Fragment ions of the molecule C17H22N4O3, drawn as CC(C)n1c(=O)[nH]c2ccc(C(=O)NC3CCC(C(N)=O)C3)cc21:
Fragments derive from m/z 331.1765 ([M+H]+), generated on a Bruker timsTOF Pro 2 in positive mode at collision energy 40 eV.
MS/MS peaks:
m/e & intensity [%] \\
105.045 & 2.6 \\
133.040 & 14.0 \\
161.035 & 100.0 \\
203.082 & 63.8 \\
